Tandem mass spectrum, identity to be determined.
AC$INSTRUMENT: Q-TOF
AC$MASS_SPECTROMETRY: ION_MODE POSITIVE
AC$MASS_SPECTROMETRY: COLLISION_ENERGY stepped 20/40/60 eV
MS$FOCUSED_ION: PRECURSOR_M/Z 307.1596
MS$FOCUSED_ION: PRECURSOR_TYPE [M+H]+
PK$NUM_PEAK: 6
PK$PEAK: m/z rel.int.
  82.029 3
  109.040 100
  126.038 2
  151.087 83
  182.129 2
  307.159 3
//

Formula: C15H22N4OS
Smiles: CCc1cnc(CN(C)C(=O)c2cn(C(C)C)nc2C)s1
